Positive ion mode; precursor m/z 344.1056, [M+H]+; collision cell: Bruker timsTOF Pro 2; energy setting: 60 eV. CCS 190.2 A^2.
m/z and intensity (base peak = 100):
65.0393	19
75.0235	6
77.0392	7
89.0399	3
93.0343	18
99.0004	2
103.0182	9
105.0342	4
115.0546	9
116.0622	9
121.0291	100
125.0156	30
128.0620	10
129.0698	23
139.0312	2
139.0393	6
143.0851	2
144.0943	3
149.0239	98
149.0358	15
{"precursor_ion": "C19H19ClNO3+", "fragments": "149.0239 C8H5O3+, 129.0698 C10H9+, 128.0620 C10H8+, 125.0156 C7H6Cl+, 121.0291 C7H5O2+, 103.0182 C7H3O+, 93.0343 C6H5O+, 65.0393 C5H5+", "formula": "C19H18ClNO3", "groups": "carboxylic acid; amide; benzene ring; piperidine; aryl chloride", "smiles": "O=C(O)c1ccc(C(=O)N2CCC(c3ccc(Cl)cc3)CC2)cc1"}
